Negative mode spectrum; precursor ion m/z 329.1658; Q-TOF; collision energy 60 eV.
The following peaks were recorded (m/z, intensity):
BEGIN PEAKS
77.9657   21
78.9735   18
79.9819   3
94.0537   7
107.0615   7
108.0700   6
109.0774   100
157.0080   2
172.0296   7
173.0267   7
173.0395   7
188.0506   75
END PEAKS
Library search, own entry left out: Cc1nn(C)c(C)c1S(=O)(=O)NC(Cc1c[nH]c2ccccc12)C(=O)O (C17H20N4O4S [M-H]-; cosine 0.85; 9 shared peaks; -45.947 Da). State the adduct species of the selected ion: [M-H]-. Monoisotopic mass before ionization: 330.1726. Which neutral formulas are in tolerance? C14H26N4O3S (+1.6 ppm), C11H25ClF2N6O (-4.7 ppm), C14H29ClF2N2S (+6.9 ppm); 36 CHNOPSFCl formulas within 10 ppm. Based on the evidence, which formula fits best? C14H26N4O3S. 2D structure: Cc1nn(C)c(C)c1S(=O)(=O)NCC(O)CN1CCCCC1.
